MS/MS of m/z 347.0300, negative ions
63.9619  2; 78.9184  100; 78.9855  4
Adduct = [M-H]-
Formula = C17H17BrO3
Fragments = 78.9184 Br-
Groups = carboxylic acid; benzene ring; aryl bromide
Smiles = CC(C)c1ccc(OC(C(=O)O)c2ccccc2)c(Br)c1
Instrument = Orbitrap ID-X
Collision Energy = merged NCE 15/20/60
